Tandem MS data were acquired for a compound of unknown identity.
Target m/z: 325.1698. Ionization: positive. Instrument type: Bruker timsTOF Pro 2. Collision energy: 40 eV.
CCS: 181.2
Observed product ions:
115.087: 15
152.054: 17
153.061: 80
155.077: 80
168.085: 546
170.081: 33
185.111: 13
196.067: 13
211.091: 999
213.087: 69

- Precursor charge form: [M+H]+
- Determine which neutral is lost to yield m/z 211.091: C5H10N2O
- State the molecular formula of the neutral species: C15H24N4O2S
- Elucidated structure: CC(C)(C)c1csc(CCNC(=O)NCC(=O)NC2CC2)n1
